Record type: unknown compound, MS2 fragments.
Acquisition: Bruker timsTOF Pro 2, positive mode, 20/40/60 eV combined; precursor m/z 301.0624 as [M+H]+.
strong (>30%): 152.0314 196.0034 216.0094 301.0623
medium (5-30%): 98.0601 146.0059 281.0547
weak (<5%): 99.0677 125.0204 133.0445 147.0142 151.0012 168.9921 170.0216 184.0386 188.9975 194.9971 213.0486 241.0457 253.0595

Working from [M+H]+: M = 301.0624 - 1.0073 = 300.0551 Da.
Elemental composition C13H11F3N2OS (+2.3 ppm, RDBE 8), picked from 68 formulas within 10 ppm.
With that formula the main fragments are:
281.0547 C13H11F2N2OS+, loss of hydrogen fluoride (FH)
216.0094 C9H5F3NS+, loss of C4H7NO
213.0486 C12H9N2S+, loss of CH3F3O
147.0142 C8H5NS+, loss of C5H7F3NO
146.0059 C8H4NS+, loss of C5H8F3NO
99.0677 C5H9NO+, loss of C8H3F3NS
98.0601 C5H8NO+, loss of C8H4F3NS
Compound: S(CC(=O)NCC=C)c1ccc(C#N)c(C(F)(F)F)c1; Formula: C13H11F3N2OS
